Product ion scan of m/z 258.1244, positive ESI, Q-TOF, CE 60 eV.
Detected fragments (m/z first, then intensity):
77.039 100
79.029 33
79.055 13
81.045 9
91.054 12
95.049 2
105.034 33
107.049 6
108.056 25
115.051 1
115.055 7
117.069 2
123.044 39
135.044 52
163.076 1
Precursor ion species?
[M+H]+
Molecule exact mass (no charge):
257.1164
Ion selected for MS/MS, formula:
C14H16N3O2+
Product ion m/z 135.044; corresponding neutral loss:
C6H9N3
Is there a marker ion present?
107.049 = hydroxybenzyl, 91.054 = benzyl/tropylium, 77.039 = phenyl
Molecular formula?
C14H15N3O2
Groups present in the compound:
aniline nitrogen, benzene ring, pyrimidine
Structure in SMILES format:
c1cnc(NCc2ccc3c(c2)OCCCO3)nc1
